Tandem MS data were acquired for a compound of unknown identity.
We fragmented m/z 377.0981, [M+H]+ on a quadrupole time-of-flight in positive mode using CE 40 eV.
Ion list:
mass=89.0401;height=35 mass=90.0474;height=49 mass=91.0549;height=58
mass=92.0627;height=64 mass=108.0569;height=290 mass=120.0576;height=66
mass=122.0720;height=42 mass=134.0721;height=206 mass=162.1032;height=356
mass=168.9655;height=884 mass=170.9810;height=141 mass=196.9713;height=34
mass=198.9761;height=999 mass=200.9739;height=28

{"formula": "C17H21BrN4O", "smiles": "c1(OC)ccc(Br)cc1CNC1CCN(c2ncccn2)CC1", "name": "N-[(5-bromo-2-methoxyphenyl)methyl]-1-(pyrimidin-2-yl)piperidin-4-amine"}
